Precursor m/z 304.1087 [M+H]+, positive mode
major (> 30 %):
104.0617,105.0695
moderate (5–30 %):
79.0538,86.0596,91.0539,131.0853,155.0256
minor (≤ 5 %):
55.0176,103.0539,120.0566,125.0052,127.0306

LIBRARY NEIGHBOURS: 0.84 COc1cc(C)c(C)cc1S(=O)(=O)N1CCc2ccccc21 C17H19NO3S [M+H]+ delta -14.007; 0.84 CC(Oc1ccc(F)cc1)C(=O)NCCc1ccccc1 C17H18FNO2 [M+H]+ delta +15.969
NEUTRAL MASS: 303.1026
FORMULA: C17H18ClNO2
DIAGNOSTIC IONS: 91.0539 = benzyl/tropylium
GROUPS: amide, benzene ring, aryl chloride
SMILES: CC(Oc1ccccc1Cl)C(=O)NCCc1ccccc1
INSTRUMENT: Orbitrap ID-X
COLLISION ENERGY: 60% (normalized)
